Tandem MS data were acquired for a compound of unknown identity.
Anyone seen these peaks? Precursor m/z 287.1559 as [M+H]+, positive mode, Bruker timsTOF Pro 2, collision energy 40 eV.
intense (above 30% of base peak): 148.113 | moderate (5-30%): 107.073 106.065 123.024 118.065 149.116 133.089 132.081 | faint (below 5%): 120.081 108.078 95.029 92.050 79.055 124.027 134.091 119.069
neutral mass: 286.1481
precursor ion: C17H20FN2O+
fragments: 148.113 C10H14N+, 133.089 C9H11N+, 132.081 C9H10N+, 123.024 C7H4FO+, 107.073 C7H9N+, 106.065 C7H8N+, 95.029 C6H4F+
formula: C17H19FN2O
rdbe: 9
groups: amide, benzene ring, pyridine, aryl fluoride
smiles: Cc1cccnc1C(NC(=O)c1ccccc1F)C(C)C
